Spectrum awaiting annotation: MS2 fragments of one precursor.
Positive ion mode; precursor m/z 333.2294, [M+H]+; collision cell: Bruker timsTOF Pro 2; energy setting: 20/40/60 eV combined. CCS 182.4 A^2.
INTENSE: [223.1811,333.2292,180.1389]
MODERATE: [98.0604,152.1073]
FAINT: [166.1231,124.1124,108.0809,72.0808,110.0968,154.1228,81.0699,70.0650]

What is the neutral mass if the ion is [M+H]+? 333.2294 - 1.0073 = 332.2221 Da.
14 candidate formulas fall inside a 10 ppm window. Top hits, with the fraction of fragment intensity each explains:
C15H29FN4O3 -0.7 ppm, 100%
C16H33N2O3P -2.3 ppm, 100%
C18H28N4O2 +2.7 ppm, 100%
Candidate C18H28N4O2 preferred (+2.7 ppm, RDBE 7); candidates such as C15H29FN4O3 achieve the same coverage only with more heteroatom kinds.
Annotated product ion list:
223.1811 C13H23N2O+, loss of C5H6N2O
180.1389 C11H18NO+, loss of C7H11N3O
166.1231 C10H16NO+, loss of C8H13N3O
152.1073 C9H14NO+, loss of C9H15N3O
124.1124 C8H14N+, loss of C10H15N3O2
98.0604 C5H8NO+, loss of C13H21N3O
The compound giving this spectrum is 2-{1-[1-(4-hydroxy-6-methylpyrimidin-2-yl)ethyl]piperidin-4-yl}-1-(pyrrolidin-1-yl)ethan-1-one, C18H28N4O2, SMILES Cc1cc(O)nc(C(C)N2CCC(CC(=O)N3CCCC3)CC2)n1.
